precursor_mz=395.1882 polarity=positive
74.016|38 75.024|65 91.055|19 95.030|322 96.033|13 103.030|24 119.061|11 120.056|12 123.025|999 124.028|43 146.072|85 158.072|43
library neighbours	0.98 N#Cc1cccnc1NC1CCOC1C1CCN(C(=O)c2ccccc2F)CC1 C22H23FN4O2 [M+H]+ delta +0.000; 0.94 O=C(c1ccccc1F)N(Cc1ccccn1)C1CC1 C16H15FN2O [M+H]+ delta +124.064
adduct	[M+H]+
neutral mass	394.1805
formula	C22H23FN4O2
smiles	N#Cc1ccc(NC2CCOC2C2CCN(C(=O)c3ccccc3F)CC2)nc1
instrument	Bruker timsTOF Pro 2
collision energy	60 eV
ccs	192.1
